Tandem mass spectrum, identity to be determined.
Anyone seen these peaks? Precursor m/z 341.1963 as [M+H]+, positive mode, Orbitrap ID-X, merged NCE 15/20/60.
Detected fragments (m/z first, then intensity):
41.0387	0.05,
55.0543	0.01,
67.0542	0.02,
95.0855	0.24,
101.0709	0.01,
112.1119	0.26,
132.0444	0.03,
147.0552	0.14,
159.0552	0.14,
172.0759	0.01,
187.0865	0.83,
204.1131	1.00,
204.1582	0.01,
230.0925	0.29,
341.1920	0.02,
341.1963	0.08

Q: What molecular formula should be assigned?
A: C19H24N4O2
Q: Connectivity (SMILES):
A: CC(Cn1ncc2ccccc2c1=O)NC(=O)NC1CC2CCC1C2
